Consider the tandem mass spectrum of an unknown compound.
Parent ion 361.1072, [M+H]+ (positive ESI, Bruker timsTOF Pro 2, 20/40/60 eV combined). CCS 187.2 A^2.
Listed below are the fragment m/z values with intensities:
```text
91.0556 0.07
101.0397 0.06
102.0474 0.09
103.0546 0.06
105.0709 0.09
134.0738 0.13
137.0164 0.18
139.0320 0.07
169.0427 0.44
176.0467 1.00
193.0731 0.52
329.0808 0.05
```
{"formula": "C17H17ClN4O3", "smiles": "COCC(NC(=O)c1cnc2c(cnn2C)c1O)c1ccc(Cl)cc1"}
